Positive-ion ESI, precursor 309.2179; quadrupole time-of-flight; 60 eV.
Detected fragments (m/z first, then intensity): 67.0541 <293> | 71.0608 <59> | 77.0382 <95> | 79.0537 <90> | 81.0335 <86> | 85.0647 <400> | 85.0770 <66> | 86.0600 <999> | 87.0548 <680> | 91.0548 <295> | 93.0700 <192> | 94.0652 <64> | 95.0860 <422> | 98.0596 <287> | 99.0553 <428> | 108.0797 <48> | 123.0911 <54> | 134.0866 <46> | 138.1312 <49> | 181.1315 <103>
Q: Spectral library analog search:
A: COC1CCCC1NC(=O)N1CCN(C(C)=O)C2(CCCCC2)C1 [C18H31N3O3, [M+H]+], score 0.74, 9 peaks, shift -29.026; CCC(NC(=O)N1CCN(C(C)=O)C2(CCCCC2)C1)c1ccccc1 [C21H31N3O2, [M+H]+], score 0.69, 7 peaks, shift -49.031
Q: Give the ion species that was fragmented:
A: [M+H]+
Q: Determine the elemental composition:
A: C17H28N2O3
Q: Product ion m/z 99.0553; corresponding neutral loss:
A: C13H22O2
Q: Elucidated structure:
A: COC(C(=O)N1CCN(C(C)=O)C2(CCCCC2)C1)C1CC1
Q: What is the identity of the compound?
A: 1-{1-acetyl-1,4-diazaspiro[5.5]undecan-4-yl}-2-cyclopropyl-2-methoxyethan-1-one
